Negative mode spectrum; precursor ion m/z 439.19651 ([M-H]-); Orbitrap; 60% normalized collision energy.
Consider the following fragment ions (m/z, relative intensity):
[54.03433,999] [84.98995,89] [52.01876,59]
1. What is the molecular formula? C21H27F3N4O3
2. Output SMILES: COc1ccc(OC)cc1-c1cc(C(=O)NCC2CCN(CC(F)(F)F)CC2)n(C)n1
